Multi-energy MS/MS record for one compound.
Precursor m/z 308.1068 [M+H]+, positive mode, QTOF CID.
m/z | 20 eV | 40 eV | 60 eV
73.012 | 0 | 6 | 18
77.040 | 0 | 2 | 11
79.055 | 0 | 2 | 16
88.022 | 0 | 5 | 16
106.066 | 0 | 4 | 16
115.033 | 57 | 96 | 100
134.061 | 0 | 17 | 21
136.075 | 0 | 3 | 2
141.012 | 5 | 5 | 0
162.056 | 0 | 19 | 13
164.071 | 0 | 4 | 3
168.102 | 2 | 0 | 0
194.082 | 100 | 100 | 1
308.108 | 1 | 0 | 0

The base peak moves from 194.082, C10H12NO3+, at the lowest energy to 115.033, C4H7N2S+, at the highest.
Fragments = 194.082 C10H12NO3+, 162.056 C9H8NO2+, 134.061 C8H8NO+, 115.033 C4H7N2S+, 106.066 C7H8N+
Formula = C14H17N3O3S
Smiles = CCc1[nH]c(C(=O)Nc2ncc(C)s2)c(C)c1C(=O)OC
